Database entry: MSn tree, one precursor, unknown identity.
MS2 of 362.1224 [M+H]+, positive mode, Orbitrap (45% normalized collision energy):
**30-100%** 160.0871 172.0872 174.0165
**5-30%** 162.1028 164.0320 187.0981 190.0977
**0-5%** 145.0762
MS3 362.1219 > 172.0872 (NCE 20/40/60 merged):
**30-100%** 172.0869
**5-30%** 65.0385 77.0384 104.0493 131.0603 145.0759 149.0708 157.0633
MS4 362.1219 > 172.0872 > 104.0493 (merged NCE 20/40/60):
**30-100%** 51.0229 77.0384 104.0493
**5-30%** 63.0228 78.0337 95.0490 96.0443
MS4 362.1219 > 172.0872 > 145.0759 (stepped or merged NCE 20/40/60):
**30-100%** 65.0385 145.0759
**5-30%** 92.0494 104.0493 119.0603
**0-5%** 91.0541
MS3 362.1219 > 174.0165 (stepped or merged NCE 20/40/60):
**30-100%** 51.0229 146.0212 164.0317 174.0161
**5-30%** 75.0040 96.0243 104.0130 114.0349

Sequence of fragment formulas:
C17H15F3N5O+ -(C7H5F3N2O)-> C10H10N3+ -(CHN)-> C9H9N2+
C17H15F3N5O+ -(C10H12N4)-> C7H3F3NO+
Candidate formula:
C17H14F3N5O
SMILES:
Cc1cc2ncc3c(n2n1)CCN(C(=O)c1ccc(C(F)(F)F)nc1)C3
